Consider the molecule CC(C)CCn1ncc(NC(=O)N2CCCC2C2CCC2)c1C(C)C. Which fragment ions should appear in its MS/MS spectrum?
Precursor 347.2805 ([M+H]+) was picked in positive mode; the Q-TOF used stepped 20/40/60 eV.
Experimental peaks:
67.0552(2) C5H7+ | 109.1018(4) C8H13+ | 110.0356(12) | 126.1283(13) C8H16N+ | 152.0824(24) C7H10N3O+ | 180.1136(6) C9H14N3O+
222.1608(100) C12H20N3O+ | 347.2815(80) C20H35N4O+
Ion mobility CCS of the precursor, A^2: 197.2
